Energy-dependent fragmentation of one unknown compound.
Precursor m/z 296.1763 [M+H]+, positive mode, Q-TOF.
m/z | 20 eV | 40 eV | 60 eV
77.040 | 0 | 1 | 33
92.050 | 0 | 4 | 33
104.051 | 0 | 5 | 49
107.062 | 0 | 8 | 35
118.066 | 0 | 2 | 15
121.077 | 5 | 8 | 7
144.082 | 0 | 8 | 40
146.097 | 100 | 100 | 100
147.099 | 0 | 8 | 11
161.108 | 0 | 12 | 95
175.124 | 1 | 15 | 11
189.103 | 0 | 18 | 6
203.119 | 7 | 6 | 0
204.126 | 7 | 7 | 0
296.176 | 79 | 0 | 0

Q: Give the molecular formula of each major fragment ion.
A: 189.103 C11H13N2O+, 175.124 C11H15N2+, 161.108 C10H13N2+, 146.097 C10H12N+, 144.082 C10H10N+, 118.066 C8H8N+, 107.062 C6H7N2+, 104.051 C7H6N+
Q: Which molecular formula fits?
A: C18H21N3O
Q: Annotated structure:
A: c1ccc(CN(C)C2CCCN(c3ccccc3)C2=O)nc1
